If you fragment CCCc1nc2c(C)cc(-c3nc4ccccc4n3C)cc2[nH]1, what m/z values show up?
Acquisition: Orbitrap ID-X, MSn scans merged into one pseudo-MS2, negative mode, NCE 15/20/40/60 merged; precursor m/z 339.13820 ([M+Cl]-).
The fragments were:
strong (>30%): 259.09886 [C16H11N4-] 303.16141 [C19H19N4-]
medium (5-30%): 189.03615 260.10664 [C16H12N4-] 274.12235 [C17H14N4-]
weak (<5%): 273.11463 [C17H13N4-] 287.13030 [C18H15N4-] 288.13788 [C18H16N4-]
